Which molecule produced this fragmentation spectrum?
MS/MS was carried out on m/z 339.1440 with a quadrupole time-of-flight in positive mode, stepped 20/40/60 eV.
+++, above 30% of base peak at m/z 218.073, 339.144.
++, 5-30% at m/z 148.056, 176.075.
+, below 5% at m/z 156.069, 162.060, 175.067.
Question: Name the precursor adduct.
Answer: [M+H]+
Question: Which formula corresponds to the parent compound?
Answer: C16H17F3N4O
Question: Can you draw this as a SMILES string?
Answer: O=C(NCc1ccc(-n2ccnc2)c(F)c1)N1CCCC1C(F)F
